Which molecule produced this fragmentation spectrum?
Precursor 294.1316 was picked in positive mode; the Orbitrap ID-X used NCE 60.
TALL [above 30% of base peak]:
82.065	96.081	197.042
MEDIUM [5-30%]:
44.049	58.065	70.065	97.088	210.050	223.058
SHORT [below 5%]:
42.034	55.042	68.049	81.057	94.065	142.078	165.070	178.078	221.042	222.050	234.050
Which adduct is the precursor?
[M+H]+
Formula:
C19H19NS
Give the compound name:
pimethixene
Which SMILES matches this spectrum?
CN1CCC(=C2c3ccccc3Sc3ccccc32)CC1
